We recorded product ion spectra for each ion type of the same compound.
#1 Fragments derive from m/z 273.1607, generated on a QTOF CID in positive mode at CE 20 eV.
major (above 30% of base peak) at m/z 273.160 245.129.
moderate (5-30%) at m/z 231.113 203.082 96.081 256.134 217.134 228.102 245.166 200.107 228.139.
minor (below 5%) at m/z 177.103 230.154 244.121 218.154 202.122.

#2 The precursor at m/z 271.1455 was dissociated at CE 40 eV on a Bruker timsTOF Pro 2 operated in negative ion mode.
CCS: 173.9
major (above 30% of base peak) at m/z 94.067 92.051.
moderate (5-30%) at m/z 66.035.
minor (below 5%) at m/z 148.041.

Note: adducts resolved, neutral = 272.1534 from 273.1607 as [M+H]+, 272.1528 from 271.1455 as [M-H]-.
- Which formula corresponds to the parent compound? C16H20N2O2
- Peak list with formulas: from the [M-H]- precursor, 148.041 C8H6NO2-; 94.067 C6H8N-; 92.051 C6H6N-; 66.035 C4H4N-
- What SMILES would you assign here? CCOc1cc(NC(=O)C2(C#N)CCCC2)ccc1C
